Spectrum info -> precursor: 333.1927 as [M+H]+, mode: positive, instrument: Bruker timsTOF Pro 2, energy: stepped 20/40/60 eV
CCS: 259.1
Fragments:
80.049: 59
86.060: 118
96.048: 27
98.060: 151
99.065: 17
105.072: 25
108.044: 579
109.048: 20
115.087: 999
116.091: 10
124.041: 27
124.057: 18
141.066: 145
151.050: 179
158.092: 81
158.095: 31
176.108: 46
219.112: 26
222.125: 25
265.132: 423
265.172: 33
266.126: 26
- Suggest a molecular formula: C17H24N4O3
- Proposed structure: NC(=O)C1CCN(C(=O)NCc2cccnc2OC2CCCC2)C1
